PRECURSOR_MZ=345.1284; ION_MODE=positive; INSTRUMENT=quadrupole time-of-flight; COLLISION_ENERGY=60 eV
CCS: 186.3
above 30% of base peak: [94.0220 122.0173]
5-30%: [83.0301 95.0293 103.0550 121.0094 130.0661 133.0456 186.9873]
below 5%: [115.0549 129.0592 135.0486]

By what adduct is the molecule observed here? [M+H]+. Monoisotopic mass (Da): 344.1206. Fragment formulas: 122.0173 C7H3FO+, 95.0293 C6H4F+, 94.0220 C6H3F+. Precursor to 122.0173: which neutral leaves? C8H19N2O3S. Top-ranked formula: C15H21FN2O4S. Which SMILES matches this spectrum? CCCC(O)CNC(=O)c1ccc(F)c(S(=O)(=O)NC2CC2)c1.
